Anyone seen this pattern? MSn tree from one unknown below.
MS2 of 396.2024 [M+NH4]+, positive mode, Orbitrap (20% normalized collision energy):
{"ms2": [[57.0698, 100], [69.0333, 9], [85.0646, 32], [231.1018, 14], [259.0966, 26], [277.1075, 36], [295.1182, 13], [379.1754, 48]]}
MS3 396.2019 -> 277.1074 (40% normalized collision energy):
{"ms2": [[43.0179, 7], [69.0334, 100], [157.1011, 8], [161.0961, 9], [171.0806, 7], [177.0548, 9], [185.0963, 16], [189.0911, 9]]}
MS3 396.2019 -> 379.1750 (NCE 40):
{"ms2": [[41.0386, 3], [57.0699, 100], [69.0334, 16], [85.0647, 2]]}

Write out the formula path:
C20H30NO7+ -(C5H13NO2)-> C15H17O5+
C20H30NO7+ -(H3N)-> C20H27O7+
Molecular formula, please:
C20H26O7
What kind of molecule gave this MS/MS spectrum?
Prenol lipids / Terpene lactones
Biosynthetic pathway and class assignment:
Terpenoids / Sesquiterpenoids / Germacrane sesquiterpenoids
Putative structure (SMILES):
C=C1C(=O)OC2C1CC(=O)C(C)C(O)(C(=O)C=CC)C2OC(=O)C(C)CC
Where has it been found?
Ratibida columnifera
